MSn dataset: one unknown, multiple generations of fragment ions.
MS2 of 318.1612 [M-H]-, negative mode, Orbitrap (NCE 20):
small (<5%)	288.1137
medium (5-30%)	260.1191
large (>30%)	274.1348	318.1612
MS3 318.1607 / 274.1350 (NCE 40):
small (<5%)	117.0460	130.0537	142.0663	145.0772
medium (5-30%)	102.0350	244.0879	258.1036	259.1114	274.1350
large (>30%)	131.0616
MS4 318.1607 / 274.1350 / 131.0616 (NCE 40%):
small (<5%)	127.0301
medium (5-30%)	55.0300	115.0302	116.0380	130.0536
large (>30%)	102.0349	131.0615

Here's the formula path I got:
C20H20N3O-, minus C2H4O gives C18H16N3-, minus C10H9N gives C8H7N2-
1. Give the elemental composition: C20H21N3O
2. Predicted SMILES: Cc1[nH]c2ccccc2c1Cc1nc2ccccc2n1CC(C)O
